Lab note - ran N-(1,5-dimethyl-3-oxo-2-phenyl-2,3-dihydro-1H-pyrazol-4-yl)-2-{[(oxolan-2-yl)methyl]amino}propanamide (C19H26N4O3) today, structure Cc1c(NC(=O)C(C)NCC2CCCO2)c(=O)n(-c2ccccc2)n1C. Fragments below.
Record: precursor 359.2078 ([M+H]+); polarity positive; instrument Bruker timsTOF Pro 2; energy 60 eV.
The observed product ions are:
137.072 49
128.108 100
118.066 35
110.097 30
109.040 22
94.065 44
85.065 69
84.081 59
83.061 35
82.065 29
77.039 31
67.055 25
CCS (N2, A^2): 187.1
